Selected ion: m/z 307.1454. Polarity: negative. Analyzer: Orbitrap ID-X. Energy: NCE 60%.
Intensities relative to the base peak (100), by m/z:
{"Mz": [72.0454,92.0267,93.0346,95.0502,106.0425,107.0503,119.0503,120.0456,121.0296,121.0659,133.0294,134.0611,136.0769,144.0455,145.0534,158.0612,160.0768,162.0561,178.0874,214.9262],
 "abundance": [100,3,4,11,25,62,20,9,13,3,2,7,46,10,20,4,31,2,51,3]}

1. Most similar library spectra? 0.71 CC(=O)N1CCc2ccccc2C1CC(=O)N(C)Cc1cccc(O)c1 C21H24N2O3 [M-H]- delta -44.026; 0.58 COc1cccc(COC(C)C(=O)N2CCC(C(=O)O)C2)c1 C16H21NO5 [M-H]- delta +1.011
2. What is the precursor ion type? [M-H]-
3. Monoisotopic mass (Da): 308.1525
4. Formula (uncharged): C19H20N2O2
5. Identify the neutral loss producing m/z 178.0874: C9H7N
6. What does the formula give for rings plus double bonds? 11
7. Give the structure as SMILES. CN(Cc1cccc(O)c1)C(=O)CCc1c[nH]c2ccccc12
